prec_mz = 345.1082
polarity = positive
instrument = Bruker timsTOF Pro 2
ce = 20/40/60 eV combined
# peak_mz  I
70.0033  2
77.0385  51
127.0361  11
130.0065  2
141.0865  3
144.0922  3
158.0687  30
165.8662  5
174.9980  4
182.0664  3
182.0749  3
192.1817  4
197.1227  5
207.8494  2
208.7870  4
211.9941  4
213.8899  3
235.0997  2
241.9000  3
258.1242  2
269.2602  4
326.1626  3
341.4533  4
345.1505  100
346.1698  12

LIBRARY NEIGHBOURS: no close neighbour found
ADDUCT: [M+H]+
CANDIDATE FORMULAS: C15H18F2N2O3S (+0.9 ppm), C13H23F2O4PS (-3.9 ppm), C10H18F6N2O2S (+4.7 ppm), C17H16F4O3 (-7.7 ppm); 95 CHNOPSFCl formulas within 10 ppm
FORMULA: C15H18F2N2O3S
FRAGMENTS: 127.0361 C7H5F2+, 77.0385 C6H5+
DIAGNOSTIC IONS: 77.0385 = phenyl
GROUPS: sulfone; urea; benzene ring; aryl fluoride
NAME: 1-[(1R)-5,7-difluoro-1,2,3,4-tetrahydronaphthalen-1-yl]-3-(1,1-dioxo-1lambda6-thiolan-3-yl)urea
SMILES: O=C(NC1CCS(=O)(=O)C1)NC1CCCc2c(F)cc(F)cc21
